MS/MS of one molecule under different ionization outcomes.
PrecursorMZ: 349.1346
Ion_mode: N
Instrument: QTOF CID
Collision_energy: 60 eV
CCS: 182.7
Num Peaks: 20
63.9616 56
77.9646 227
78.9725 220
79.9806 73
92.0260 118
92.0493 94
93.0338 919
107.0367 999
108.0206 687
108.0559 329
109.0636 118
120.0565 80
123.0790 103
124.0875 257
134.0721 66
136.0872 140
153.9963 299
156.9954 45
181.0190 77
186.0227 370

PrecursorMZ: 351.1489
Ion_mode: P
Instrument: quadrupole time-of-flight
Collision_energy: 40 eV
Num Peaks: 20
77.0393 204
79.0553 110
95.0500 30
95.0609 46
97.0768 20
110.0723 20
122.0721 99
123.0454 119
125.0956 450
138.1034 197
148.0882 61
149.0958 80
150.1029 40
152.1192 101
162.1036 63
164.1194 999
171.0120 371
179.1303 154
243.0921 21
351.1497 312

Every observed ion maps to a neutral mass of 350.1419 from 349.1346 as [M-H]-; 350.1416 from 351.1489 as [M+H]+.
{"formula": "C16H22N4O3S", "fragments": "from the [M-H]- precursor, 186.0227 C7H8NO3S-, 153.9963 C6H4NO2S-, 124.0875 C6H10N3-, 108.0559 C5H6N3-, 93.0338 C6H5O-", "smiles": "COc1ccccc1S(=O)(=O)NC1CCc2nnc(C(C)C)n2C1", "name": "2-methoxy-N-[3-(propan-2-yl)-5H,6H,7H,8H-[1,2,4]triazolo[4,3-a]pyridin-6-yl]benzene-1-sulfonamide"}
